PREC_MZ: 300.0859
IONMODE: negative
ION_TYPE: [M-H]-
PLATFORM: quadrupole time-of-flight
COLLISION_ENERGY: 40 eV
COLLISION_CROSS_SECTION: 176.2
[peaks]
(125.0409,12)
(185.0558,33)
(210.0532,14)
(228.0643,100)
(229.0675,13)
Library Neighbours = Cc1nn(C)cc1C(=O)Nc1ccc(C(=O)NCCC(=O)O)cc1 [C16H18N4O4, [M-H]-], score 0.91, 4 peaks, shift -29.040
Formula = C14H14F3NO3
Groups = carboxylic acid, amide, benzene ring, trifluoromethyl
Smiles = O=C(O)CCNC(=O)C1CC1c1cccc(C(F)(F)F)c1
